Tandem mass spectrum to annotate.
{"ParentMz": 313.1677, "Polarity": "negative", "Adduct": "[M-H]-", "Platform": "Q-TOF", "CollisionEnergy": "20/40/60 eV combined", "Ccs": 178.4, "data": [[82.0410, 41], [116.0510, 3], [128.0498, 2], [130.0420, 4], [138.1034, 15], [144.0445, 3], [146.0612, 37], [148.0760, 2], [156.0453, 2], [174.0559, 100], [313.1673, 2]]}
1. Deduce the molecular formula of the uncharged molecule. C17H22N4O2
2. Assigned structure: CCCCn1nccc1NC(=O)NC1c2ccccc2CC1O
